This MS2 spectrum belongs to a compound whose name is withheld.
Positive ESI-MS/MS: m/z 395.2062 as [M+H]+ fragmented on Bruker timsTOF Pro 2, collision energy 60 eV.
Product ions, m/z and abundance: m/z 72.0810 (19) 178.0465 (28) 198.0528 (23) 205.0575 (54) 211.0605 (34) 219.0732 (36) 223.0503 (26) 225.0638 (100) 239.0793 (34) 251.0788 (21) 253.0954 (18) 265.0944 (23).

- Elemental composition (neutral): C20H25F3N4O
- Substructures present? amide, tertiary amine, aniline nitrogen, benzene ring, pyridine, trifluoromethyl
- Which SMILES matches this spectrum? CC(C)NC(=O)CN1CCCN(c2cc(C(F)(F)F)nc3ccccc23)CC1
